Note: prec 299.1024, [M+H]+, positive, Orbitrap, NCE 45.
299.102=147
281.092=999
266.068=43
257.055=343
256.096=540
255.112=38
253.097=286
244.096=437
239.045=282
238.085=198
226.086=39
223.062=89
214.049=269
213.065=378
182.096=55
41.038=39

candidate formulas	C16H14N2O4 (-0.8 ppm), C13H18ClF3O2 (+1.3 ppm), C8H16ClFN6O3 (-1.7 ppm), C16H20ClFS (-2.4 ppm), C17H15FN2S (+3.8 ppm); 22 CHNOPSFCl formulas within 5 ppm
formula	C16H14N2O4
class	Organoheterocyclic compounds > Benzopyrans > 1-benzopyrans
smiles	O=c1c2cc(C(C)C)ccc2oc2nc(N)c(C(=O)O)cc12
name	amlexanox
